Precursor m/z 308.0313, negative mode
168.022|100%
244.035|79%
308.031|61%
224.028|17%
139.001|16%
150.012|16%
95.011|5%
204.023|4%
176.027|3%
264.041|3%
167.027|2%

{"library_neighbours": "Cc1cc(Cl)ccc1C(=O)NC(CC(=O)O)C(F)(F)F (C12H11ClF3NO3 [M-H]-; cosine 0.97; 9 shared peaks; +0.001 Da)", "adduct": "[M-H]-", "candidate_formulas": "C12H11ClF3NO3 (+2.0 ppm), C9H8N7O4P (+3.4 ppm), C8H4F5N7O (-3.8 ppm), C7H18Cl2N3O4P (-8.5 ppm), C15H7F4NO2 (-8.8 ppm); 69 CHNOPSFCl formulas within 10 ppm", "formula": "C12H11ClF3NO3", "groups": "carboxylic acid, amide, benzene ring, trifluoromethyl, aryl chloride", "smiles": "Cc1ccc(C(=O)NC(CC(=O)O)C(F)(F)F)cc1Cl", "instrument": "Bruker timsTOF Pro 2", "collision_energy": "stepped 20/40/60 eV", "ccs": "164.9"}
